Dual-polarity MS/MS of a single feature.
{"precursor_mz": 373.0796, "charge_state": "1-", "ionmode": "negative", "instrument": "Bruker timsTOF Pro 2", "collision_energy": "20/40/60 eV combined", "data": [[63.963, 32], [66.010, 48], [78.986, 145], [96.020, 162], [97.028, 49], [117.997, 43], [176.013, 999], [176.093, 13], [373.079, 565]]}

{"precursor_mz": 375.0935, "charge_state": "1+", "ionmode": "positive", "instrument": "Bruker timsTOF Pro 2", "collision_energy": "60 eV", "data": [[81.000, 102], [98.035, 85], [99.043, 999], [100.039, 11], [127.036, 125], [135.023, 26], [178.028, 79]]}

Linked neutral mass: 374.0869 from 373.0796 as [M-H]-, 374.0862 from 375.0935 as [M+H]+
Formula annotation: C14H16F2N4O4S
Note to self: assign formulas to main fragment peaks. from the [M-H]- precursor, 176.013 C4H6N3O3S-, 96.020 C3H2N3O-, 78.986 CH3O2S-, 66.010 C2N3-, 63.963 O2S-
What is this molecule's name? 1-[2-(2,4-difluorophenyl)propyl]-3-[3-(methanesulfonylmethyl)-1,2,4-oxadiazol-5-yl]urea
Best-matching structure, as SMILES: CC(CNC(=O)Nc1nc(CS(C)(=O)=O)no1)c1ccc(F)cc1F
